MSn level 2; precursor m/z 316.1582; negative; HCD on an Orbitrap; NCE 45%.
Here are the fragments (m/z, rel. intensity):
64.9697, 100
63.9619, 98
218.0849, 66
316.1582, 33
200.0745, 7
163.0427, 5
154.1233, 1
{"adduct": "[M-H]-", "neutral_mass": "317.1661", "formula": "C15H27NO4S", "rdbe": "3", "smiles": "C1CC(CCS(=O)(=O)NC2CCCC23CCOCC3)CO1"}
